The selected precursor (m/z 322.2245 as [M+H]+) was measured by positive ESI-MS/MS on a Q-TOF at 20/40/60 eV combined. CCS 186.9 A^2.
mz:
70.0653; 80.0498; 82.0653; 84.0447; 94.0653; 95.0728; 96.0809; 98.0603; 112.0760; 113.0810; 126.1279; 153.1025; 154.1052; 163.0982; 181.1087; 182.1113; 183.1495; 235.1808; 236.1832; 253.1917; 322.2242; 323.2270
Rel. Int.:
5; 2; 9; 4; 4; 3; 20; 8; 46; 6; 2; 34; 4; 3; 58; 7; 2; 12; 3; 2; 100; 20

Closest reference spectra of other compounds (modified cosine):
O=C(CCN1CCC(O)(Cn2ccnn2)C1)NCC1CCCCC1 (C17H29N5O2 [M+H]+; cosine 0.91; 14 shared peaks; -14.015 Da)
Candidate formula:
C16H27N5O2
Formula, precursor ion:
C16H28N5O2+
Diagnostic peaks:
70.0653 = pyrrolinium (proline/pyrrolidine immonium)
What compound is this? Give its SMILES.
C1CC(NC(=O)CN2CCC(O)(Cn3ccnn3)C2)CCC1C
